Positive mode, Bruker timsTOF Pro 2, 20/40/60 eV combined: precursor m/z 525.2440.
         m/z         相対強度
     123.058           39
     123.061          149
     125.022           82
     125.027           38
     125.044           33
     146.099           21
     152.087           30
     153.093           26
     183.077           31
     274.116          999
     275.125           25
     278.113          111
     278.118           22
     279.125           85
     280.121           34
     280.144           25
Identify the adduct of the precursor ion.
[2M+Na]+
Determine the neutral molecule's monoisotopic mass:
251.1270
Elemental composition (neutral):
C12H17N3O3
Which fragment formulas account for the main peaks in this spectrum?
123.058 C6H7N2O+
Connectivity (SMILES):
CCn1cc(C(=O)N2CCC(C)(C(=O)O)C2)cn1
